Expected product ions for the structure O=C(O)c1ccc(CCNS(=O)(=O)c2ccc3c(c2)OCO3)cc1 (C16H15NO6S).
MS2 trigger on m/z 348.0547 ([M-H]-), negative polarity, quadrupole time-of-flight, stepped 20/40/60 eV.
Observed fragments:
major (>30%): 318.045 [C15H12NO5S-] 348.055 [C16H14NO6S-]. moderate (5-30%): 92.027 [C6H4O-] 93.035 [C6H5O-] 108.022 [C6H4O2-] 120.022 [C7H4O2-] 135.045 [C8H7O2-] 304.065 [C15H14NO4S-].
Ion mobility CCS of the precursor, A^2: 170.8
